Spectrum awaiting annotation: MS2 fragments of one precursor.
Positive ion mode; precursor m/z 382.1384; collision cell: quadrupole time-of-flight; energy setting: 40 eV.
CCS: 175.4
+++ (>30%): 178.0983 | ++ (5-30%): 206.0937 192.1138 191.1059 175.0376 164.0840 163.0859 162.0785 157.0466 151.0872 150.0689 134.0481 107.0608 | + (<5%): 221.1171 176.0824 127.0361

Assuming [M+H]+, subtracting the adduct gives 382.1384 - 1.0073 = 381.1311 Da for the neutral.
How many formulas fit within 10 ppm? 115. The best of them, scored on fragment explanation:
C18H18F3N3O3 +2.9 ppm, 100%
C16H15N9O3 +3.5 ppm, 100%
C20H19N3O5 -3.5 ppm, 100%
Fragment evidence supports C18H18F3N3O3 and C16H15N9O3 equally; accepted formula C18H18F3N3O3 at +2.9 ppm with RDBE 10.
Given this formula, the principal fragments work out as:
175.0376 C8H6F3O+, loss of C10H13N3O2
163.0859 C9H11N2O+, loss of C9H8F3NO2
162.0785 C9H10N2O+, loss of C9H9F3NO2
107.0608 C6H7N2+, loss of C12H12F3NO3
Annotated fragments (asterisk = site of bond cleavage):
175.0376 *COc1cccc(C(F)(F)F)c1
163.0859 *CCc1c(C*)ncn(CC)c1=O
162.0785 *CCc1c(C*)ncn(CC)c1=O
Match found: C18H18F3N3O3 / CCn1cnc2c(c1=O)CCN(C(=O)COc1cccc(C(F)(F)F)c1)C2
